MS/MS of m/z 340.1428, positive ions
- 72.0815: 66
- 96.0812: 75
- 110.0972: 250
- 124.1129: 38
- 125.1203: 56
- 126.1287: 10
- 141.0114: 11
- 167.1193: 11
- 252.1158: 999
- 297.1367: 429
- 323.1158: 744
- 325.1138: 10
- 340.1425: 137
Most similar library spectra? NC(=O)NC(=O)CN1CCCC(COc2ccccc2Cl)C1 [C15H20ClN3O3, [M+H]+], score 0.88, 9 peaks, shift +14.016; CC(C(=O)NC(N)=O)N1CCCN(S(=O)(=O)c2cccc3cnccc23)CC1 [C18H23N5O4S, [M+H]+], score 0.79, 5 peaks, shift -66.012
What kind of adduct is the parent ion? [M+H]+
Give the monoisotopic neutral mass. 339.1350
Formula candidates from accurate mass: C16H22ClN3O3 (+1.6 ppm), C15H22N3O4P (+2.2 ppm), C12H20F3N5OS (+4.3 ppm); 49 CHNOPSFCl formulas within 10 ppm
Provide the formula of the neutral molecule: C16H22ClN3O3
Write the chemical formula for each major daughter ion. 323.1158 C16H20ClN2O3+, 297.1367 C15H22ClN2O2+, 252.1158 C14H19ClNO+
Which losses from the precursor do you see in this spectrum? H3N (ammonia) to 323.1158, CHNO (isocyanic acid) to 297.1367
Hydrogen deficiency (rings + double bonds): 7
Structural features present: amide, imide, tertiary amine, urea, benzene ring, piperidine, aryl chloride
Any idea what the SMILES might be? c1ccc(Cl)c(OCC2CCCN(C(C)C(=O)NC(N)=O)C2)c1
Assigned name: (2-{3-[(2-chlorophenoxy)methyl]piperidin-1-yl}propanoyl)urea
Which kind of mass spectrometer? Bruker timsTOF Pro 2
CE: 20/40/60 eV combined
Collision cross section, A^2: 179.7
